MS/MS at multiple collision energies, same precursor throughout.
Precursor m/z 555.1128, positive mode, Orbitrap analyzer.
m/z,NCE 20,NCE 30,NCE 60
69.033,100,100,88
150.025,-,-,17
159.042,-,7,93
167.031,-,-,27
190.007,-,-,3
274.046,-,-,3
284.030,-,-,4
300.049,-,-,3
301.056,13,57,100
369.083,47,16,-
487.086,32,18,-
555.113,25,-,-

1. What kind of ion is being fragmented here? [M+H]+
2. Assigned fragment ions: 487.086 C23H15F4N4O2S+, 167.031 C9H5F2O+, 159.042 C8H6F3+, 69.033 C4H5O+
3. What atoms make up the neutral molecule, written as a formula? C27H18F4N4O3S
4. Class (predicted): Ethers
5. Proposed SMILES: N#Cc1c(Oc2ccc(F)c(NC(=O)Cc3cccc(C(F)(F)F)c3)c2)ccc2nc(NC(=O)C3CC3)sc12
